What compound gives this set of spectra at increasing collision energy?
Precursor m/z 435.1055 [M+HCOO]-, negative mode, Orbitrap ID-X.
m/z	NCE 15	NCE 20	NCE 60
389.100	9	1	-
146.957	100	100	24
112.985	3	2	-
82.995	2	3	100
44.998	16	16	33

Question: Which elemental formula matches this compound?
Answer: C19H22N2O3S2
Question: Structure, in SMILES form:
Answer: O=C(Nc1ccc2c(c1)CCCN2S(=O)(=O)c1cccs1)C1CCCC1
